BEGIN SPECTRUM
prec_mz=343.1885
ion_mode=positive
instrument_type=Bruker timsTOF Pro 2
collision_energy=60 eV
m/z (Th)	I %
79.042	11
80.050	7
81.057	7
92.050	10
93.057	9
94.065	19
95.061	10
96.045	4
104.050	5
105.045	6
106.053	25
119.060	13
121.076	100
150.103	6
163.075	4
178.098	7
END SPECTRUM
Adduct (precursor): [M+H]+. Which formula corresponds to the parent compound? C17H22N6O2. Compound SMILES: CN(C)c1ccnc(C(=O)NC2CC(=O)N(C)C2c2ccnn2C)c1.
